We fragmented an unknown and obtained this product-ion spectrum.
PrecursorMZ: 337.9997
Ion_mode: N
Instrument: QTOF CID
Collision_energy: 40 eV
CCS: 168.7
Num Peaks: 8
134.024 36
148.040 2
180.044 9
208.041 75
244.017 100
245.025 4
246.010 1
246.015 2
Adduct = [M-H]-
Formula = C15H11Cl2NO4
Smiles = O=C(O)COc1cccc(NC(=O)c2cccc(Cl)c2Cl)c1
Name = 2-[3-(2,3-dichlorobenzamido)phenoxy]acetic acid
